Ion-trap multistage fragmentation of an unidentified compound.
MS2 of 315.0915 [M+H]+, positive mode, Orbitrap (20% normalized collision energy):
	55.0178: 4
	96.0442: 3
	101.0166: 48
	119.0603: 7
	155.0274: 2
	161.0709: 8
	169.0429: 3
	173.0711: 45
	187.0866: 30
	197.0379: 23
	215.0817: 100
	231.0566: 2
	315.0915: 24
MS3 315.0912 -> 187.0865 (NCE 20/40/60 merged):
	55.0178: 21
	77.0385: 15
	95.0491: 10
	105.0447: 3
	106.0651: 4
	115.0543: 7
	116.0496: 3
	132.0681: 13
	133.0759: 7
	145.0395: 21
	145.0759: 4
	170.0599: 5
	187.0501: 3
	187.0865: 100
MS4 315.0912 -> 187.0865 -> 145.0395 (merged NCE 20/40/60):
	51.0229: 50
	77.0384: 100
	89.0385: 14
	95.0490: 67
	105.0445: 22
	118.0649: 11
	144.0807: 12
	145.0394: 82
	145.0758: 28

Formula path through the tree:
C15H15N4O2S+ -(C4H4N2OS)-> C11H11N2O+ -(C3H6)-> C8H5N2O+
formula: C15H14N4O2S
smiles: O=C(CCCc1nc(-c2ccccc2)no1)Nc1nccs1
name: 4-(3-phenyl-1,2,4-oxadiazol-5-yl)-N-(1,3-thiazol-2-yl)butanamide
